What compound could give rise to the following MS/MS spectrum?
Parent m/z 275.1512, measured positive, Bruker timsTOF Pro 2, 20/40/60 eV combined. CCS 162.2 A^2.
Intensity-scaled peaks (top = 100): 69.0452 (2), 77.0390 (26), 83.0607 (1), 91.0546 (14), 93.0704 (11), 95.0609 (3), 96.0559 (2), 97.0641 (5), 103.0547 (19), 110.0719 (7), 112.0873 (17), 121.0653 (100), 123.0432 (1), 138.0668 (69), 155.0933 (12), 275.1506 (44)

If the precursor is [M+H]+, then M = 275.1512 - 1.0073 = 274.1439 Da.
Taking C14H18N4O2 from the 14 candidates at 10 ppm (+3.5 ppm error, RDBE 8).
Main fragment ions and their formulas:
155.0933 C6H11N4O+, loss of C8H8O
138.0668 C6H8N3O+, loss of C8H11NO
121.0653 C8H9O+, loss of C6H10N4O
112.0873 C5H10N3+, loss of C9H9NO2
103.0547 C8H7+, loss of C6H12N4O2
91.0546 C7H7+, loss of C7H12N4O2; benzyl/tropylium
77.0390 C6H5+, loss of C8H14N4O2; phenyl
Possible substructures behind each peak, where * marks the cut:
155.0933 *NC(=O)Nc1cc(C)n(C)n1
138.0668 *C(=O)Nc1cc(C)n(C)n1
121.0653 *CCc1ccc(O)cc1
112.0873 *Nc1cc(C)n(C)n1
Compound: Cc1cc(NC(=O)NCCc2ccc(O)cc2)nn1C; Formula: C14H18N4O2
